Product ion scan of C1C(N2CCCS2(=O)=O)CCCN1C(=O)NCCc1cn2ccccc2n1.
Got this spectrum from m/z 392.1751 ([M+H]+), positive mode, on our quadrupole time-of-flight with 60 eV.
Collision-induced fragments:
<MZ>78.035 84.081 131.061 132.069 139.087 145.076 188.082</MZ>
<height>5 7 3 39 4 100 53</height>
CCS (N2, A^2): 188.6
